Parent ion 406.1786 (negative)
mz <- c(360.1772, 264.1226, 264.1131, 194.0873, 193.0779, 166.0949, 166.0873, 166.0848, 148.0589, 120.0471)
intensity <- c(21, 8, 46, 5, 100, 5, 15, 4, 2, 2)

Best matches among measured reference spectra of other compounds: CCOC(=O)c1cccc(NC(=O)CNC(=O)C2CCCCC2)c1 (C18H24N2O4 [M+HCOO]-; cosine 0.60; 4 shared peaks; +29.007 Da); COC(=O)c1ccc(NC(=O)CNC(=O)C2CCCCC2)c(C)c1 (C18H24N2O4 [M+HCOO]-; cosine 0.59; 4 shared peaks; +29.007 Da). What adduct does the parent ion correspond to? [M+HCOO]-. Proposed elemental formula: C19H24FN3O3. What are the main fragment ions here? 194.0873 C10H11FN2O-; 193.0779 C10H10FN2O-; 166.0873 C9H12NO2-. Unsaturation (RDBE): 9. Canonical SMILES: CC(NC(=O)C1CCCC1)C(=O)Nc1ccc(F)c(N2CCCC2=O)c1. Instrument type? Bruker timsTOF Pro 2. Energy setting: 40 eV. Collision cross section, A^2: 203.3.
